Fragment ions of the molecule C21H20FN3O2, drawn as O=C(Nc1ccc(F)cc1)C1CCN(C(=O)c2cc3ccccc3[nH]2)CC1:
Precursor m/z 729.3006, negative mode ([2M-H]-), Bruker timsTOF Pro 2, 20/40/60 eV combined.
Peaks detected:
364.147 : 100 C21H19FN3O2-; 253.098 : 14 C15H13N2O2-; 159.056 : 5 C9H7N2O-
CCS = 265.0
